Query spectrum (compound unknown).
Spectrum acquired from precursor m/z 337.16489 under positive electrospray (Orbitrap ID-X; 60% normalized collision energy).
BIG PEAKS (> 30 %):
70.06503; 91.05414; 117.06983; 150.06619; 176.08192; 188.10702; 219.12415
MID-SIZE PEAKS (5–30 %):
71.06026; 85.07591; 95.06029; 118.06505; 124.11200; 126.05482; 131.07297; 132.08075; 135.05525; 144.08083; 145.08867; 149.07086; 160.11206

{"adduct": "[M+H]+", "neutral_mass": "336.1586", "precursor_ion": "C19H21N4O2+", "fragments": "219.12415 C11H15N4O+, 176.08192 C9H10N3O+, 91.05414 C7H7+", "diagnostic_ions": "91.05414 = benzyl/tropylium", "formula": "C19H20N4O2", "rdbe": "12", "groups": "amide; benzene ring; pyridine; piperazine", "smiles": "Cc1ccc2oc(N3CCN(C(=O)Cc4ccccc4)CC3)nc2n1"}
